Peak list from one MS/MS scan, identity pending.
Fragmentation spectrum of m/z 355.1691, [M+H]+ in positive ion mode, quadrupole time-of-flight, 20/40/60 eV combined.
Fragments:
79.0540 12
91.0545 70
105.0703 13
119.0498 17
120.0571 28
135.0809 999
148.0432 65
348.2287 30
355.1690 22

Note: [M+H]+ assumed; M = 355.1691 - 1.0073 = 354.1618 Da.
Of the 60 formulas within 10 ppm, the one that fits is C17H26N2O4S (+1.4 ppm, RDBE 6).
The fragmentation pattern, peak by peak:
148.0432 C5H10NO2S+, loss of C12H17NO2
135.0809 C9H11O+, loss of C8H16N2O3S
91.0545 C7H7+, loss of C10H20N2O4S; benzyl/tropylium
Rough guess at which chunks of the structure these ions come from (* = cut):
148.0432 *C1CS(=O)(=O)CCN1C
135.0809 *Cc1ccc(OC)c(C)c1
91.0545 *c1ccc(*)c(C)c1
Identified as N-[(4-methoxy-3-methylphenyl)methyl]-N-methyl-2-(4-methyl-1,1-dioxo-1lambda6-thiomorpholin-3-yl)acetamide (C17H26N2O4S); SMILES: C1C(CC(=O)N(C)Cc2ccc(OC)c(C)c2)N(C)CCS1(=O)=O
